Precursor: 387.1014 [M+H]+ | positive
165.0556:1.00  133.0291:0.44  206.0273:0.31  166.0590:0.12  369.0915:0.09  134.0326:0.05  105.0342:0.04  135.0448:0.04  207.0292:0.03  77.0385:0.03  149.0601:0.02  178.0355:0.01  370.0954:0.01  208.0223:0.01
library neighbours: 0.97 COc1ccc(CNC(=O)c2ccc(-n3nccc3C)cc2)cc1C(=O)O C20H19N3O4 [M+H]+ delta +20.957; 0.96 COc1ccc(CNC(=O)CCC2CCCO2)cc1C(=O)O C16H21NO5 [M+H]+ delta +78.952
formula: C19H18N2O5S
diagnostic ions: 135.0448 = methylenedioxybenzyl or methoxybenzoyl, 105.0342 = benzoyl, 77.0385 = phenyl
name: 2-methoxy-5-{[(2-methyl-3-oxo-3,4-dihydro-2H-1,4-benzothiazin-6-yl)formamido]methyl}benzoic acid
smiles: COc1ccc(CNC(=O)c2ccc3c(c2)NC(=O)C(C)S3)cc1C(=O)O
instrument: Bruker timsTOF Pro 2
collision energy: 40 eV
ccs: 185.2
